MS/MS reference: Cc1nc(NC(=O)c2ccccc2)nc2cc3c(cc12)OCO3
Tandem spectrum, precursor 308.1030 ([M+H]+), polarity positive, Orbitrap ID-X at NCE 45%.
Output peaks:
strong (>30%): 105.0333 [C7H5O+] 205.0609
medium (5-30%): 77.0384 [C6H5+] 95.0490 187.0503 [C10H7N2O2+] 290.0930 [C17H12N3O2+] 308.1034 [C17H14N3O3+]
